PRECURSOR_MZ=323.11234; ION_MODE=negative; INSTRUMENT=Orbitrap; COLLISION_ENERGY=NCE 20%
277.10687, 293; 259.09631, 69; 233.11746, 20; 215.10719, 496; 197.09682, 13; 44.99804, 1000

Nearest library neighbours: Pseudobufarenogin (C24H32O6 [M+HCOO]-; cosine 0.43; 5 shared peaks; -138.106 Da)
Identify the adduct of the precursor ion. [M+HCOO]-
Chemical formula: C15H18O5
Q: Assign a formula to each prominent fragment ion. 277.10687 C15H17O5-, 259.09631 C15H15O4-, 215.10719 C14H15O2-, 44.99804 CHO2-
Ring/double-bond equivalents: 7
Connectivity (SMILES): CC1=C2C(=O)C=C(CO)C2C2OC(=O)C(C)C2C(O)C1
Compound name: 11beta,13-Dihydrolactucin
Family-level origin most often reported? Asteraceae
